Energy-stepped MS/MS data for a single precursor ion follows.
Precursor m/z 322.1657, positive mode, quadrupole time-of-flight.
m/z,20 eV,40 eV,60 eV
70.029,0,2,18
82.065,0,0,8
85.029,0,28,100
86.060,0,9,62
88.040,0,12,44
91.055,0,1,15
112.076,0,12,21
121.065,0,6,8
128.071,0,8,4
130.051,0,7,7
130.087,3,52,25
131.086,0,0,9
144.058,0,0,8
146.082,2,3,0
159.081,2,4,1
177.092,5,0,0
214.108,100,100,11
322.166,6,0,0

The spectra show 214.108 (C10H16NO4+) as the strongest signal at low energy, with 85.029 (C4H5O2+) taking its place at high energy.
Adduct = [M+H]+
Fragments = 214.108 C10H16NO4+, 130.087 C6H12NO2+, 112.076 C6H10NO+, 91.055 C7H7+, 88.040 C3H6NO2+, 86.060 C4H8NO+, 85.029 C4H5O2+, 70.029 C3H4NO+
Formula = C17H23NO5
Smiles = Cc1ccccc1OCCCC(=O)N1CCOC(CC(=O)O)C1
